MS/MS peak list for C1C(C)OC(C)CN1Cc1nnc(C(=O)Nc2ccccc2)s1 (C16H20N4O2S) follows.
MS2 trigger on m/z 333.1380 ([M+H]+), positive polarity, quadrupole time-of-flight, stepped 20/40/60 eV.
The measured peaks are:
30-100%: 128.1079 [C7H14NO+]
5-30%: 110.0973 [C7H12N+]; 70.0656 [C4H8N+]
0-5%: 333.1382 [C16H21N4O2S+]; 84.0813 [C5H10N+]; 71.0730 [C4H9N+]
CCS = 187.4
